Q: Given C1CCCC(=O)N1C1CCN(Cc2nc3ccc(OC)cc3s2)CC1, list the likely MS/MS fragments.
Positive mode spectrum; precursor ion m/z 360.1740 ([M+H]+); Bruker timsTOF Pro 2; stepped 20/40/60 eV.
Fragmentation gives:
(96.0811,22)[C6H10N+] (152.1075,81)[C9H14NO+] (163.0090,20)[C8H5NOS+] (178.0327,69)[C9H8NOS+] (195.1496,31)[C11H19N2O+] (360.1747,100)[C19H26N3O2S+]
CCS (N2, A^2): 189.3
